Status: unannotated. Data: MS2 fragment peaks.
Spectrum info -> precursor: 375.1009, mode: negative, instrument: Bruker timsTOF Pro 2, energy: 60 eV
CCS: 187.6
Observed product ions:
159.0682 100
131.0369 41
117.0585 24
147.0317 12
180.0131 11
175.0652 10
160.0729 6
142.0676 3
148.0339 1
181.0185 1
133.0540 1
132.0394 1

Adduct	[M-H]-
Formula	C16H19F3N2O3S
Groups	lactam; sulfonamide; benzene ring; piperidine; trifluoromethyl
Smiles	O=C1CCCc2cc(S(=O)(=O)N3CCC(C(F)(F)F)CC3)ccc2N1
